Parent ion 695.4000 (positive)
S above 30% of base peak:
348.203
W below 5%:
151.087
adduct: [2M+H]+
formula: C17H25N5O3
fragments: 348.203 C17H26N5O3+
groups: amide; morpholine; pyrazole
smiles: CC(C)c1nnc(C2COCCN2C(=O)c2cnn(C(C)(C)C)c2)o1
instrument: Bruker timsTOF Pro 2
collision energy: 20 eV
ccs: 258.1
